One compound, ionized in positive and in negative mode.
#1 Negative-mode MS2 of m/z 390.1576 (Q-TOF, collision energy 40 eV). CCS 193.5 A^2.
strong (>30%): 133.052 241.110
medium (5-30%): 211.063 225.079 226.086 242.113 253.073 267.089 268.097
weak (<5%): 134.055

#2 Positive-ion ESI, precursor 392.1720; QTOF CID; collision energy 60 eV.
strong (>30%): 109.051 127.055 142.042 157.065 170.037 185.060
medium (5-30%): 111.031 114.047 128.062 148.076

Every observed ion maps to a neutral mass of 391.1649 from 390.1576 as [M-H]-, 391.1647 from 392.1720 as [M+H]+.
Q: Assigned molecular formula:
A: C21H21N5O3
Q: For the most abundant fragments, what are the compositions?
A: from the [M-H]- precursor, 267.089 C14H11N4O2-, 253.073 C13H9N4O2-, 241.110 C13H13N4O-, 225.079 C12H9N4O-, 133.052 C6H5N4-
Q: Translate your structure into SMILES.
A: COc1cccc(C2C(C(=O)Nc3ccccc3OC)=C(C)Nc3ncnn32)c1
